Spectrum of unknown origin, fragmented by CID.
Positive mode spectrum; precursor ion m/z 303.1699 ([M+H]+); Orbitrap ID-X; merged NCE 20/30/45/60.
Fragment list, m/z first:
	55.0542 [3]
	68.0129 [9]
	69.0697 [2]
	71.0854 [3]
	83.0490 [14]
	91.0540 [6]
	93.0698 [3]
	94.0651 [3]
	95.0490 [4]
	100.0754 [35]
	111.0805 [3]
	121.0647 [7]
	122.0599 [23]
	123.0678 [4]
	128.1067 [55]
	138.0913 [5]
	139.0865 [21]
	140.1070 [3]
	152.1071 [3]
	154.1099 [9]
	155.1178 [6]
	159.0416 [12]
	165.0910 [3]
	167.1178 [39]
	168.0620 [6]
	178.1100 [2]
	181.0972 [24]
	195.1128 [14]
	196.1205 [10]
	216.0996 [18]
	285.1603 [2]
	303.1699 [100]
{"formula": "C17H22N2O3", "smiles": "Cc1ccccc1OCC(=O)NN=C1CC(=O)CC(C)(C)C1"}
